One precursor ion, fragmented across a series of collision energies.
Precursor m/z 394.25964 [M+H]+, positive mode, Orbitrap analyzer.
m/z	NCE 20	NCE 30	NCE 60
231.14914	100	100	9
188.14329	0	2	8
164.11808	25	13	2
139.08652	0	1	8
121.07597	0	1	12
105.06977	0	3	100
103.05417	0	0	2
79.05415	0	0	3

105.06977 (C8H9+) becomes the base peak at high energy, while 231.14914 (C14H19N2O+) holds that role at low energy.
{"fragments": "231.14914 C14H19N2O+, 164.11808 C9H14N3+, 121.07597 C7H9N2+, 105.06977 C8H9+", "formula": "C23H31N5O", "smiles": "O=C(NC1CCN(CCc2ccccc2)CC1)N1CCN(c2ccccn2)CC1"}
